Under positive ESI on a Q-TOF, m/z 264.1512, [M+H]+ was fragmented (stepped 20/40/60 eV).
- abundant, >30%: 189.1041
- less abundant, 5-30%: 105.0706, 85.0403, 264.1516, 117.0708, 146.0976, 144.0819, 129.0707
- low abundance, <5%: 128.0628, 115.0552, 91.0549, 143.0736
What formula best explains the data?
C14H18FN3O
Deduced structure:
O=C(NCC1Cc2ccccc2CN1)N1CC(F)C1
